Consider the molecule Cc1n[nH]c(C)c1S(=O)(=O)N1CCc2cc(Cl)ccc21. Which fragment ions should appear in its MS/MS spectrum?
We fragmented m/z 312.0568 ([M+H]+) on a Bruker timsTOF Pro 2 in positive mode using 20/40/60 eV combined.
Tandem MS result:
312.057 (100), 161.039 (60), 96.069 (48), 153.035 (47), 152.027 (45), 117.058 (23), 97.076 (21), 95.061 (17)
